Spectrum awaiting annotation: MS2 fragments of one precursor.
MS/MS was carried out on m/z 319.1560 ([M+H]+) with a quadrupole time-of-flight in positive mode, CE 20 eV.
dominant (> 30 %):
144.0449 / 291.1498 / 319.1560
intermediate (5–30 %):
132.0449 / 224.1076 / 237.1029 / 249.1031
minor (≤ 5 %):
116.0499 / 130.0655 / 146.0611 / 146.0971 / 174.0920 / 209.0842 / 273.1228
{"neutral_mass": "318.1481", "precursor_ion": "C19H19N4O+", "fragments": "224.1076 C15H14NO+, 209.0842 C12H9N4+, 144.0449 C9H6NO+, 132.0449 C8H6NO+, 116.0499 C8H6N+", "formula": "C19H18N4O", "rdbe": "13", "groups": "amide; benzene ring", "smiles": "CC1CCc2ccccc2N1C(=O)c1cccc(-n2ccnn2)c1", "name": "2-methyl-1-[3-(1H-1,2,3-triazol-1-yl)benzoyl]-1,2,3,4-tetrahydroquinoline"}
